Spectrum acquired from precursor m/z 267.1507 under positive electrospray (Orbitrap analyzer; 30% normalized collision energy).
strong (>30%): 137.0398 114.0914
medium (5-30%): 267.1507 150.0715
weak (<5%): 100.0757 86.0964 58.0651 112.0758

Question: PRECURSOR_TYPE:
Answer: [M+H]+
Question: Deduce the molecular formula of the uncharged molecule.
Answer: C14H19FN2O2
Question: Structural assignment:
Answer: Cc1cc(C(=O)NCC2CN(C)CCO2)ccc1F
